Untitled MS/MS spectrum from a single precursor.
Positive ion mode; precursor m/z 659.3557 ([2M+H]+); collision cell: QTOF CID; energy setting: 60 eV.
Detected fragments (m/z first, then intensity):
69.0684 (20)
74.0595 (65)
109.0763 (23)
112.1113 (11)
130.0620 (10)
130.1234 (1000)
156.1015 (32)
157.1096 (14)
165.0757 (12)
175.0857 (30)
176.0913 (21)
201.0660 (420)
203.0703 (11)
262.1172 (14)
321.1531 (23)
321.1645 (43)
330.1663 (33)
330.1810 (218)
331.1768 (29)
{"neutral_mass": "329.1739", "precursor_ion": "C36H47N6O6+", "formula": "C18H23N3O3", "rdbe": "9", "smiles": "CCCC1CN(C(=O)NCc2cc(=O)[nH]c3ccccc23)CCO1"}
